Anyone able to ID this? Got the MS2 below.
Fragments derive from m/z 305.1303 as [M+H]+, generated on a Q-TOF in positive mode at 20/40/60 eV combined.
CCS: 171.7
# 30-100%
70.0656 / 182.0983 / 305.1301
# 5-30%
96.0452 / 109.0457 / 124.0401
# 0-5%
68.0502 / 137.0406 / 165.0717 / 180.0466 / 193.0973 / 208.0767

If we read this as [M+H]+, the neutral should be 305.1303 - 1.0073 = 304.1230 Da.
The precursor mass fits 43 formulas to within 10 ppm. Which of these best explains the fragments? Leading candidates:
C9H17FN8OS +0.1 ppm, 100%
C7H19F2N6O3P +1.9 ppm, 100%
C16H17FN2O3 +2.3 ppm, 100%
C9H14F2N8O2 +7.4 ppm, 100%
Coverage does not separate C16H17FN2O3 from C9H14F2N8O2; the formula is C16H17FN2O3 (+2.3 ppm, RDBE 9).
Working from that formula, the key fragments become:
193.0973 C10H13N2O2+, loss of C6H5FO
182.0983 C10H13FNO+, loss of C6H5NO2
137.0406 C8H6FO+, loss of C8H12N2O2
109.0457 C7H6F+, loss of C9H12N2O3; fluorobenzyl
70.0656 C4H8N+, loss of C12H10FNO3; pyrrolinium (proline/pyrrolidine immonium)
Fragmentation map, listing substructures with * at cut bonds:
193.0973 *C1CCN(C(=O)Cc2cc(C)on2)C1
182.0983 *N1CCC(Oc2cccc(F)c2)C1
70.0656 *C1CCN(*)C1
The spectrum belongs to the C16H17FN2O3 compound Cc1cc(CC(=O)N2CCC(Oc3cccc(F)c3)C2)no1.
